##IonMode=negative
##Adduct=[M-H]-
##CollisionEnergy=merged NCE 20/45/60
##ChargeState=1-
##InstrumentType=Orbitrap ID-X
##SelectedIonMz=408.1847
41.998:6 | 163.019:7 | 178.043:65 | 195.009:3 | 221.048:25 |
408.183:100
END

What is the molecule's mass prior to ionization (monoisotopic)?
409.1921
Determine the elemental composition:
C24H28ClN3O
2D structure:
CCc1c(C(=O)NCCc2ccc(N3CCCCC3)cc2)[nH]c2ccc(Cl)cc12
